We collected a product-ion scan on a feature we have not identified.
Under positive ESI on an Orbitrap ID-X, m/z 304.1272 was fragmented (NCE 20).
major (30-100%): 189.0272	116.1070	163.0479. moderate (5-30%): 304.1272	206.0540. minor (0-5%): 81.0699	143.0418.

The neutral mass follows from [M+H]+ as 304.1272 - 1.0073 = 303.1199 Da.
Taking C13H16F3N3O2 from the 16 candidates at 5 ppm (+1.5 ppm error, RDBE 6).
Assigned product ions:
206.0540 C7H7F3N3O+, loss of C6H10O
189.0272 C7H4F3N2O+, loss of C6H13NO
163.0479 C6H6F3N2+, loss of C7H11NO2
116.1070 C6H14NO+, loss of C7H3F3N2O
81.0699 C6H9+, loss of C7H8F3N3O2
For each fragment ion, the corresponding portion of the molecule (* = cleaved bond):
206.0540 *NC(=O)Nc1ccc(C(F)(F)F)nc1
189.0272 *C(=O)Nc1ccc(C(F)(F)F)nc1
163.0479 *Nc1ccc(C(F)(F)F)nc1
116.1070 *NC1(CO)CCCC1
Solution: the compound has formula C13H16F3N3O2 and SMILES c1nc(C(F)(F)F)ccc1NC(=O)NC1(CO)CCCC1.
